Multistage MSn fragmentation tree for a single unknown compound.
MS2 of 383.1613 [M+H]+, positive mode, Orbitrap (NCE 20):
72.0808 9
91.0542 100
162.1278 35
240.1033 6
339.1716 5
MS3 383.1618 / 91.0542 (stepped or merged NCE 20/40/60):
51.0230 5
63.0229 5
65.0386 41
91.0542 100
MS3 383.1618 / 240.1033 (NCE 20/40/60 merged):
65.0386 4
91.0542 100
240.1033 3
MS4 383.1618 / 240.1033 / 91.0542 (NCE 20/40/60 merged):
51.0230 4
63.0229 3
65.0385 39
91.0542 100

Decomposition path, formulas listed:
C18H24FN2O6+, minus C11H17FN2O6 gives C7H7+
Formula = C18H23FN2O6
Smiles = CC(C)C(NC(=O)OCc1ccccc1)C(=O)NC(CC(=O)O)C(=O)CF
